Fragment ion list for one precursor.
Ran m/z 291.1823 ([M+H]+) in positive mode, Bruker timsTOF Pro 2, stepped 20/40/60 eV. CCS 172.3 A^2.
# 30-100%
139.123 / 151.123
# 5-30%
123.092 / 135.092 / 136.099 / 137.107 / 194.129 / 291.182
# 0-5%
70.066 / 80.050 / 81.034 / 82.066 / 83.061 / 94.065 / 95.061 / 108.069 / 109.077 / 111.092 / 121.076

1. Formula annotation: C15H22N4O2
2. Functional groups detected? urea, furan, pyrazole
3. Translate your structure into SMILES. CCc1nn(C)c(CC)c1CNC(=O)NCc1ccco1
